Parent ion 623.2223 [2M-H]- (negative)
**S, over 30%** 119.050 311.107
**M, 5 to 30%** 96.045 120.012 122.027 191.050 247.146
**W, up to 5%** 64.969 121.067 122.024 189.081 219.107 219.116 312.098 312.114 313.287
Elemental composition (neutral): C14H20N2O4S. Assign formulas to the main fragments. 311.107 C14H19N2O4S-, 247.146 C14H19N2O2-, 191.050 C6H11N2O3S-, 120.012 C3H6NO2S-, 119.050 C8H7O-. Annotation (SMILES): CC(c1cccc(O)c1)N(C)C(=O)CN1CCCS1(=O)=O. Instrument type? Bruker timsTOF Pro 2. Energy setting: 60 eV. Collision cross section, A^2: 233.7.
